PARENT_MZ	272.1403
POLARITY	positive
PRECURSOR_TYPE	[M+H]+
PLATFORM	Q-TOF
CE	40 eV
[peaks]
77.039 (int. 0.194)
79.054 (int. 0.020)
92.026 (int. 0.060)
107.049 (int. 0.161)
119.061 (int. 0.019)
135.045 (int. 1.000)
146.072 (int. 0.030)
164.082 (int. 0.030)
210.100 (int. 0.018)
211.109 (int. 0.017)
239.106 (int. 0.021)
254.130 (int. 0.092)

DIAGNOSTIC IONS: 135.045 = methylenedioxybenzyl or methoxybenzoyl, 77.039 = phenyl
FORMULA: C15H17N3O2
NAME: N-(3-cyclopropyl-4-methyl-1H-pyrazol-5-yl)-4-methoxybenzamide
SMILES: COc1ccc(C(=O)Nc2[nH]nc(C3CC3)c2C)cc1
